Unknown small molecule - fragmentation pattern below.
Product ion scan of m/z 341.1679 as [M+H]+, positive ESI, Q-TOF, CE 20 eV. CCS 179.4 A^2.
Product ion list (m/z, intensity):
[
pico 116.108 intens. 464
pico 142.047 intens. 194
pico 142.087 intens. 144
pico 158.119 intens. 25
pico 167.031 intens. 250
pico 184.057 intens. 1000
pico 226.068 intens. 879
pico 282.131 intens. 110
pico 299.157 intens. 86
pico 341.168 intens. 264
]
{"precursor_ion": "C17H23F2N2O3+", "formula": "C17H22F2N2O3", "groups": "amide, benzene ring, morpholine, aryl fluoride", "smiles": "CCC1CN(C(=O)CC(NC(C)=O)c2c(F)cccc2F)CCO1"}
